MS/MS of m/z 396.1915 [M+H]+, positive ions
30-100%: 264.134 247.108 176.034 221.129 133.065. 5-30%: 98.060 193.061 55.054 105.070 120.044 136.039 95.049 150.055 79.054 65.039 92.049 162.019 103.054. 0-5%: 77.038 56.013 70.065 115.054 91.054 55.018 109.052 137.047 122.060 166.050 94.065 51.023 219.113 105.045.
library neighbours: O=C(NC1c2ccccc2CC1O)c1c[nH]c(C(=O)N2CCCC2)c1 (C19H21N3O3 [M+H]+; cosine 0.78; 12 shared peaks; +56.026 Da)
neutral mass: 395.1845
formula: C22H25N3O4
smiles: C1CCCN1C(=O)c1ccc(OC)c(NC(=O)NC2c3ccccc3CC2O)c1
instrument: Orbitrap ID-X, MSn scans merged into one pseudo-MS2
collision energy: NCE 15/20/30/40/60 merged
